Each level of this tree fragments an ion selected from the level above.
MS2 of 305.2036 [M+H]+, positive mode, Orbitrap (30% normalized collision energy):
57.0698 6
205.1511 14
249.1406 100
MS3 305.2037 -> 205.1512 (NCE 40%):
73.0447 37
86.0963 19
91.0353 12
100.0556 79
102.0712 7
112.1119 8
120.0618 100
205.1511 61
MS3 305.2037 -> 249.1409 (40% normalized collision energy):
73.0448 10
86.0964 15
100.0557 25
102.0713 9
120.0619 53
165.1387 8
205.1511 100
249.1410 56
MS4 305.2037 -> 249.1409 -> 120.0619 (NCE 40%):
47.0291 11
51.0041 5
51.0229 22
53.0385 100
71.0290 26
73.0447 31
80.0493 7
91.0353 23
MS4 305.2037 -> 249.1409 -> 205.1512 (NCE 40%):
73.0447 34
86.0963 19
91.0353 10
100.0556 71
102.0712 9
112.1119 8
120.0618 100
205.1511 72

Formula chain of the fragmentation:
C15H27F2N2O2+ -(C5H8O2)-> C10H19F2N2+
C15H27F2N2O2+ -(C4H8)-> C11H19F2N2O2+ -(C6H11NO2)-> C5H8F2N+
C15H27F2N2O2+ -(C4H8)-> C11H19F2N2O2+ -(CO2)-> C10H19F2N2+
Write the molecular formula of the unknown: C15H26F2N2O2
Propose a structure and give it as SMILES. CC(C)(C)OC(=O)N1CCC(N2CCCCC2)C(F)(F)C1
